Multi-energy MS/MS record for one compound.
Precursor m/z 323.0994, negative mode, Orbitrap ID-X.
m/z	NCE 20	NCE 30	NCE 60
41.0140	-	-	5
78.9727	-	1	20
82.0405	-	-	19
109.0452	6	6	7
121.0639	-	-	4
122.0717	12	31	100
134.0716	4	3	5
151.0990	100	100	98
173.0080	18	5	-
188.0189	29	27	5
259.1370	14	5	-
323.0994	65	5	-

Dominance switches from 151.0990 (C7H11N4-) to 122.0717 (C6H8N3-) across the collision energy range.
1. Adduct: [M-H]-
2. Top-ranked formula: C14H17FN4O2S
3. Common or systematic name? 3-{1-[(3-FLUOROPHENYL)METHANESULFONYL]PYRROLIDIN-2-YL}-5-METHYL-4H-1,2,4-TRIAZOLE
4. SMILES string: C1(c2n[nH]c(C)n2)CCCN1S(=O)(=O)Cc1cccc(F)c1
